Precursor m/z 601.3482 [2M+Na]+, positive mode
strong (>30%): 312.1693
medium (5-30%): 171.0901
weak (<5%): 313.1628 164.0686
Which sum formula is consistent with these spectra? C16H23N3O2. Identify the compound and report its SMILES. CC1OCCC1(C)NC(=O)Nc1ccc(C2CCC2)cn1. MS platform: Bruker timsTOF Pro 2. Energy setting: 40 eV. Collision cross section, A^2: 267.7.
